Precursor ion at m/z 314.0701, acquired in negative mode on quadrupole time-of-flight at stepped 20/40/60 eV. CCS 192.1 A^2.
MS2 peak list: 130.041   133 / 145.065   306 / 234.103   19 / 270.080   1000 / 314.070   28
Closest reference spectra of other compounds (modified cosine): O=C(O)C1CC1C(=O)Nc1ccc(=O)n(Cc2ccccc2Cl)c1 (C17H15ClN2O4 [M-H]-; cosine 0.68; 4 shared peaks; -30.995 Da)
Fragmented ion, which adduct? [M-H]-
What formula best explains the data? C16H14ClN3O2
Assign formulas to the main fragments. 270.080 C15H13ClN3-; 130.041 C7H4N3-
Give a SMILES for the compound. Cc1cc(C(=O)O)c2c(C)nn(Cc3ccc(Cl)cc3)c2n1
